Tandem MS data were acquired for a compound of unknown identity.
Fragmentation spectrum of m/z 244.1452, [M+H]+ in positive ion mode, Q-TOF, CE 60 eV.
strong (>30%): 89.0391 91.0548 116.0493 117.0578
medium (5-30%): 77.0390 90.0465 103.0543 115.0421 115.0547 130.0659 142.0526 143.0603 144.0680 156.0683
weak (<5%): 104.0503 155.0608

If [M+H]+ is correct, the neutral compound is 244.1452 - 1.0073 = 243.1379 Da.
8 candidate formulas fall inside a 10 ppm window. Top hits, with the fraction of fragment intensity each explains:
C11H18FN3O2 -1.6 ppm, 35%
C14H17N3O +3.1 ppm, 100%
C12H22NO2P -3.7 ppm, 32%
C7H14FN9 +9.5 ppm, 100%
Tie-break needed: C14H17N3O = C7H14FN9 on fragment coverage. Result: C14H17N3O (+3.1 ppm, RDBE 8).
Key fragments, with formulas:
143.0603 C9H7N2+, loss of C5H11NO
142.0526 C9H6N2+, loss of C5H12NO
130.0659 C9H8N+, loss of C5H10N2O
117.0578 C8H7N+, loss of C6H11N2O
116.0493 C8H6N+, loss of C6H12N2O
89.0391 C7H5+, loss of C7H13N3O
77.0390 C6H5+, loss of C8H13N3O; phenyl
Cleaved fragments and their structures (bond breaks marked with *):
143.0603 *c1cccc(-c2cnn(*)c2)c1
142.0526 *c1cccc(-c2cnn(*)c2)c1
77.0390 *c1cccc(*)c1
The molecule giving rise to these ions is CC(C)NC(=O)c1cccc(-c2cnn(C)c2)c1 (C14H17N3O).
Closely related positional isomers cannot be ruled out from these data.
